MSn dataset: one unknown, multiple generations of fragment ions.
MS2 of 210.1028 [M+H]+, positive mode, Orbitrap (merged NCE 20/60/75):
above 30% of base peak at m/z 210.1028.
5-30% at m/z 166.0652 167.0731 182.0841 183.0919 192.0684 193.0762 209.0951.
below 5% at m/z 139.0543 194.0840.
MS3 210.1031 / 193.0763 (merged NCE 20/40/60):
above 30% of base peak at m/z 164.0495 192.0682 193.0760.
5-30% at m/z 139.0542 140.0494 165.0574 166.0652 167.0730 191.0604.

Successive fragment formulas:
C13H12N3+, minus H3N gives C13H9N2+
Write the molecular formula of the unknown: C13H11N3. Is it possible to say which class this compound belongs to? Benzoquinolines. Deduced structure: Nc1ccc2cc3ccc(N)cc3nc2c1. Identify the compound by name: Proflavine.
